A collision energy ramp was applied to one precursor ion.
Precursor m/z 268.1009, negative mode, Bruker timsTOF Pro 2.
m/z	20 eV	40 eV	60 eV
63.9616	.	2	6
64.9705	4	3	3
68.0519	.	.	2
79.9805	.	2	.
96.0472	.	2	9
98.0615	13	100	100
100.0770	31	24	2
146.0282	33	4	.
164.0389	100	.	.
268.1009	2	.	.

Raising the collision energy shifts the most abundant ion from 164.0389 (C5H10NO3S-) to 98.0615 (C5H8NO-).
Q: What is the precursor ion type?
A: [M-H]-
Q: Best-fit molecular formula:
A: C13H19NO3S
Q: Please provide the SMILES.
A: O=S(=O)(CCc1ccccc1)NC1CCCC1O
